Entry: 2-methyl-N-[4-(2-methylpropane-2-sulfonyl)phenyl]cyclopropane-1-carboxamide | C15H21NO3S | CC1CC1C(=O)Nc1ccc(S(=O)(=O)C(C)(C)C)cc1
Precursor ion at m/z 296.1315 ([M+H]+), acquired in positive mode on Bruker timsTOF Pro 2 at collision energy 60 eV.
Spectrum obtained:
76.0315:8[C6H4+] 77.0396:17[C6H5+] 81.0342:18[C5H5O+] 83.0502:67[C5H7O+] 91.0427:16[C6H5N+] 92.0499:15[C6H6N+] 93.0581:99[C6H7N+] 94.9955:12[C5H3S+] 108.0452:100 117.0576:8[C8H7N+] 119.0370:12[C7H5NO+] 122.9909:19[C6H3OS+] 130.0663:8[C9H8N+] 132.0818:12[C9H10N+] 140.0173:55[C6H6NOS+]
CCS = 178.4
